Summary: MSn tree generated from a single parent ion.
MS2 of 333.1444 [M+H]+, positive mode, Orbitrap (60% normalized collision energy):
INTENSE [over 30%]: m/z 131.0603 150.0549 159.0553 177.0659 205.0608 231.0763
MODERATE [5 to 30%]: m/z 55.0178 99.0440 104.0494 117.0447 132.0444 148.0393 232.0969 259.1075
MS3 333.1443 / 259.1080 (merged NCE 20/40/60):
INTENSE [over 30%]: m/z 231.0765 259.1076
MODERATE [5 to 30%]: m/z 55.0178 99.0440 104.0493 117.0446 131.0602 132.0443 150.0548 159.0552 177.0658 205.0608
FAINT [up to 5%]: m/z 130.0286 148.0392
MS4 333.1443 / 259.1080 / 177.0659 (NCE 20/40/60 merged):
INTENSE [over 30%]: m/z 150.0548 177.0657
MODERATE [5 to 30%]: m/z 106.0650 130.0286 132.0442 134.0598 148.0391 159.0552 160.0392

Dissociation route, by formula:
C17H21N2O5+, minus C3H6O2 gives C14H15N2O3+, minus C5H6O gives C9H9N2O2+
{"formula": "C17H20N2O5", "smiles": "CCOC(=O)C(CC)c1cc2n(c(=O)c1C#N)CCC21OCCO1"}
